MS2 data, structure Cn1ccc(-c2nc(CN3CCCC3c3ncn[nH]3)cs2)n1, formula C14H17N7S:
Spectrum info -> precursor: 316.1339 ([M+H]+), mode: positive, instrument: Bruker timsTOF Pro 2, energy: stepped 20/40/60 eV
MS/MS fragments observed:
{70.996, 4%}  {108.056, 15%}  {178.044, 88%}  {247.102, 100%}  {316.135, 8%}
CCS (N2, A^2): 173.5
